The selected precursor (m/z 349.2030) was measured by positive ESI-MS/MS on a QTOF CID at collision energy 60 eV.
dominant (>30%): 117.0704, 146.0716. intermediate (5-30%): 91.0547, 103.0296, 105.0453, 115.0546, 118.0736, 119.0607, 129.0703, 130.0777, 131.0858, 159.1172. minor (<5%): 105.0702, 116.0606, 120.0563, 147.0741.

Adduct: [M+H]+
Formula: C21H24N4O
Groups: amide, aniline nitrogen, nitrile, benzene ring, pyridine
Smiles: CN(CC(=O)NC1CCC(C)(C)c2ccccc21)c1ccc(C#N)cn1
